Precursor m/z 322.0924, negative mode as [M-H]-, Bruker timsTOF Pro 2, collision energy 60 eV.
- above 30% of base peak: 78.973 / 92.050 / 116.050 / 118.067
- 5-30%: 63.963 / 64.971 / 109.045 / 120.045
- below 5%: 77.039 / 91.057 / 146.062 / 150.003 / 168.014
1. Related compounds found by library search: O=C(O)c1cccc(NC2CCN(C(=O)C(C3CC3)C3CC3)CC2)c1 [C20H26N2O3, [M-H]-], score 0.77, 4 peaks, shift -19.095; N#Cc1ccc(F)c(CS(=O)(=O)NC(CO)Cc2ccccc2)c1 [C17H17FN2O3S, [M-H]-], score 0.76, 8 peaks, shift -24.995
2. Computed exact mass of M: 323.0991
3. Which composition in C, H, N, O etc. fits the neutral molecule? C16H18FNO3S
4. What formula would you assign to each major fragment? 118.067 C8H8N-; 116.050 C8H6N-; 109.045 C7H6F-; 78.973 HNO2S-; 64.971 HO2S-; 63.963 O2S-
5. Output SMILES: c1cccc(CS(=O)(=O)NC(CO)Cc2ccccc2)c1F
